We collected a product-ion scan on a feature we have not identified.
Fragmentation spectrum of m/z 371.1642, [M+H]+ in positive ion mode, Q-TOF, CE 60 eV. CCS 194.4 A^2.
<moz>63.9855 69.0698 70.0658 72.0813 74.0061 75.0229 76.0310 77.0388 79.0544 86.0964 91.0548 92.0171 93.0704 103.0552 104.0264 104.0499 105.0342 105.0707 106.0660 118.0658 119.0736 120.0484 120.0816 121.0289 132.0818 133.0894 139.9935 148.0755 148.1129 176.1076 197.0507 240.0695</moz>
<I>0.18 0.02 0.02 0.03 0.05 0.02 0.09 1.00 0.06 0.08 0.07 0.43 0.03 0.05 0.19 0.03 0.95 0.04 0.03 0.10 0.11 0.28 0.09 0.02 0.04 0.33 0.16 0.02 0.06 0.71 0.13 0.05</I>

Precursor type [M+H]+; M(neutral) = 371.1642 - 1.0073 = 370.1569 Da.
Searched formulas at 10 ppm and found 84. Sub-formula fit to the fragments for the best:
C16H24FN4O3P -0.2 ppm, 97%
C18H22N6OS -1.8 ppm, 96%
C17H26N2O5S +1.8 ppm, 100%
The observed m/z 74.0061 matches C2H4NS+, which is contained in C17H26N2O5S and absent from C16H24FN4O3P.
Going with C17H26N2O5S here - most fragments fit it, +1.8 ppm off, RDBE 6.
Fragment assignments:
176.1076 C11H14NO+, loss of C6H13NO4S
139.9935 C6H4O2S+, loss of C11H23N2O3
120.0484 C4H10NOS+, loss of C13H17NO4
105.0342 C7H5O+, loss of C10H22N2O4S; benzoyl
104.0264 C7H4O+, loss of C10H23N2O4S
92.0171 C2H6NOS+, loss of C15H21NO4
77.0388 C6H5+, loss of C11H22N2O5S; phenyl
Cleaved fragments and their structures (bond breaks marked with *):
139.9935 *c1ccc(S(*)(=O)=O)cc1
105.0342 *C(=O)c1ccc(*)cc1
104.0264 *C(=O)c1ccc(*)cc1
77.0388 *c1ccc(*)cc1
The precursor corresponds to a C17H26N2O5S species with structure CCN(CC)S(=O)(=O)c1ccc(C(=O)NC(C(=O)O)C(C)(C)C)cc1.
